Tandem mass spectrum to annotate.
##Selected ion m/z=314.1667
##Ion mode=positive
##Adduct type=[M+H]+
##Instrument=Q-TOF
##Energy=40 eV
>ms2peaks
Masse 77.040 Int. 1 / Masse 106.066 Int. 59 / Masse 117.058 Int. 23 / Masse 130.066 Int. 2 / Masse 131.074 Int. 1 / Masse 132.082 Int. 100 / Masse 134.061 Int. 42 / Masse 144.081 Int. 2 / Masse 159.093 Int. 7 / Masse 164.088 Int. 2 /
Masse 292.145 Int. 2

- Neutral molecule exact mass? 313.1590
- Main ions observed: 134.061 C8H8NO+
- Which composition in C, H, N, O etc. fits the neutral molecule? C18H20FN3O
- In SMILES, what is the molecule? NC(=O)c1ccc(CN2CCC(F)(c3ccccn3)CC2)cc1
- Name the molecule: 4-{[4-fluoro-4-(pyridin-2-yl)piperidin-1-yl]methyl}benzamide
